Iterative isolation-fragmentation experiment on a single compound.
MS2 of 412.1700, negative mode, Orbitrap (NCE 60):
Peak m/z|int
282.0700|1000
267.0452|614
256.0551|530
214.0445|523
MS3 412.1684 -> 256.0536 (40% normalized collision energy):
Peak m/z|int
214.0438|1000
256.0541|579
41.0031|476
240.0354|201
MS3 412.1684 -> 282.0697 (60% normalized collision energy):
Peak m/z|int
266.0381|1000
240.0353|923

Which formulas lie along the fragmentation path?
C22H26N3O3S- -(C9H16O2)-> C13H10N3OS-
C22H26N3O3S- -(C7H14O2)-> C15H12N3OS-
Adduct	[M-H]-
Formula	C22H27N3O3S
Smiles	COCCOC1CCC(Nc2cc(=O)n(C)c3ccc(-c4cncs4)cc23)CC1
Name	CD38 inhibitor 1
